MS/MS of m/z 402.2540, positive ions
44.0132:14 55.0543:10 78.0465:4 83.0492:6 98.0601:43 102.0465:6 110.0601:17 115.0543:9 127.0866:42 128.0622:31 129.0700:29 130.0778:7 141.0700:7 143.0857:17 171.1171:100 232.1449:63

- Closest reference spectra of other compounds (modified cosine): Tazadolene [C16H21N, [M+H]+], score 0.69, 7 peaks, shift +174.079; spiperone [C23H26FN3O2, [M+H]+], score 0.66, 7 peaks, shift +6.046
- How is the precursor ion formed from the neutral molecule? [M+H]+
- Candidate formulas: C26H31N3O (0.0 ppm), C20H36ClF4N (-1.3 ppm), C13H30F3N9O2 (-1.8 ppm), C23H32FN3O2 (-2.8 ppm), C14H34F2N7O2P (-3.1 ppm); 23 CHNOPSFCl formulas within 5 ppm
- Which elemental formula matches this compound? C26H31N3O
- Which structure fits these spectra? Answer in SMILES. N1(c2ccccc2)CNC(=O)C12CCN(C1CCC3CCCc4cccc1c43)CC2
- Which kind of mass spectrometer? Orbitrap ID-X, MSn scans merged into one pseudo-MS2
- Which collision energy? stepped or merged NCE 20/30/40/60
